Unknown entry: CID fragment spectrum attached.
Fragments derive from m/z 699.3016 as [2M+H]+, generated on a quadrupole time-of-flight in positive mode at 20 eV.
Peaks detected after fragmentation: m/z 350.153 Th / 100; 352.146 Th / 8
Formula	C17H23N3O3S
Smiles	O=S(=O)(c1c[nH]c2ncccc12)N1CCOC2(CCCCCC2)C1
Name	4-{1H-pyrrolo[2,3-b]pyridine-3-sulfonyl}-1-oxa-4-azaspiro[5.6]dodecane
